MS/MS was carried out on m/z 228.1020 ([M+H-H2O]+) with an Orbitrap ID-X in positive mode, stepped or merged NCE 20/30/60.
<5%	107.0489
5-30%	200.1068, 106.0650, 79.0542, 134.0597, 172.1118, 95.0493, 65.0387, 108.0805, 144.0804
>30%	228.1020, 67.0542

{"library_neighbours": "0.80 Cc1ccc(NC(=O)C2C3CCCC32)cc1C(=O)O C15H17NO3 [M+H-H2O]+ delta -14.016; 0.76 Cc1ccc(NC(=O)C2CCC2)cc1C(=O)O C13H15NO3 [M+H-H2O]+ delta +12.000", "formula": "C14H15NO3", "fragments": "200.1068 C13H14NO+; 106.0650 C7H8N+; 67.0542 C5H7+", "neutral_losses": "CO (carbon monoxide) to 200.1068", "smiles": "Cc1ccc(NC(=O)C2CC=CC2)cc1C(=O)O"}
